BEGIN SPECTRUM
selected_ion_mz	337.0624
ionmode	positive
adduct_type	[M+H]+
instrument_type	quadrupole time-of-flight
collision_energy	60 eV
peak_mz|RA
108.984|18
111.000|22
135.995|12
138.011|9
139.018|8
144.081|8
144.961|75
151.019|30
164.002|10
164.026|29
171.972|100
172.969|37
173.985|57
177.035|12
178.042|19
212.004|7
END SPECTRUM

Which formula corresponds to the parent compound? C15H14Cl2N4O
Propose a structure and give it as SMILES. O=C(NC1CCN(c2ccc(Cl)cc2Cl)C1)c1ccnnc1
